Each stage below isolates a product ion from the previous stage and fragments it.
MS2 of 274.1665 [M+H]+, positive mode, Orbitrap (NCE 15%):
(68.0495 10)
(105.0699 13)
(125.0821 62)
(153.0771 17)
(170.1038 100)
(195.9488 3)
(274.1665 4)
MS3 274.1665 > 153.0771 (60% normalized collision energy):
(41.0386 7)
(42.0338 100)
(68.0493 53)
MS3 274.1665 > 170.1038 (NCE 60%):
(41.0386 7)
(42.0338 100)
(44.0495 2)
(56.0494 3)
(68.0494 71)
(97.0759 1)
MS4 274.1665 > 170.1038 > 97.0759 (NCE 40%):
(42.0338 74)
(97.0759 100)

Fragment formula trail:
C14H20N5O+ -(C8H11N)-> C6H9N4O+
C14H20N5O+ -(C8H8)-> C6H12N5O+ -(CH3N3O)-> C5H9N2+
Candidate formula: C14H19N5O. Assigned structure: CC(c1ccccc1)N(CC(N)=O)Cc1cn(C)nn1.
